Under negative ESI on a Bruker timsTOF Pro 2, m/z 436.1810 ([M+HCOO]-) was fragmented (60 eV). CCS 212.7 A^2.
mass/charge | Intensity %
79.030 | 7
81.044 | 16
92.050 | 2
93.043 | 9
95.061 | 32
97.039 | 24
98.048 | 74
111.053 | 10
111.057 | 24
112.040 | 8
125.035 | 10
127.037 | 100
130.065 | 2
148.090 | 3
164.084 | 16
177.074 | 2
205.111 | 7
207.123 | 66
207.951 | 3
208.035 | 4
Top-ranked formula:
C19H23F2N5O2
Assigned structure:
CC(=O)NC1CN(C(=O)NCCc2cc(F)ccc2F)CC1c1ccnn1C
